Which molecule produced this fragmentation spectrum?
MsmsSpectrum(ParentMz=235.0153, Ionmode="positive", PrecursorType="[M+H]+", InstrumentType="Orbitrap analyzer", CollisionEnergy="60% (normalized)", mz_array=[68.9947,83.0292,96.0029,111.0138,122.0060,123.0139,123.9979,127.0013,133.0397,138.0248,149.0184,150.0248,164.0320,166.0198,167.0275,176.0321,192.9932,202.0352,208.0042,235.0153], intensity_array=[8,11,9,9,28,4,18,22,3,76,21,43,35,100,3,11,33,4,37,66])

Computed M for [M+H]+: 235.0153 - 1.0073 = 234.0080
Accurate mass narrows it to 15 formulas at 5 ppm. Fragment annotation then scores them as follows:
C10H3FN2O4 +1.4 ppm, 17%
C8H5F3N2OS +2.4 ppm, 99%
C7H7ClF4O2 +4.1 ppm, 27%
m/z 122.0060 unexplained by C7H7ClF4O2; explained by C8H5F3N2OS as C6H4NS+.
Result: C8H5F3N2OS explains the most MS/MS signal at +2.4 ppm, RDBE 6.
Breaking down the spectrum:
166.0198 C7H6N2OS+, loss of CF3
150.0248 C7H6N2S+, loss of CF3O
138.0248 C6H6N2S+, loss of C2F3O
123.0139 C6H5NS+, loss of C2HF3NO
122.0060 C6H4NS+, loss of C2H2F3NO
68.9947 CF3+, loss of C7H6N2OS
Structural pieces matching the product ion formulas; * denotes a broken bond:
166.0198 *Oc1ccc2nc(N)sc2c1
150.0248 *c1ccc2nc(N)sc2c1
68.9947 *C(F)(F)F
Confirmed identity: riluzole, C8H5F3N2OS, Nc1nc2ccc(OC(F)(F)F)cc2s1
What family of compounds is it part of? Benzothiazoles
